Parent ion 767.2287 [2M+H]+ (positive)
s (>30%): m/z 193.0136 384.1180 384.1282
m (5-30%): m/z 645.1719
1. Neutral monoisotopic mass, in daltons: 383.1104
2. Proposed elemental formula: C20H18FN3O2S
3. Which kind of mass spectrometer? Bruker timsTOF Pro 2
4. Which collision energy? 60 eV
5. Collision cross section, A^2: 262.6
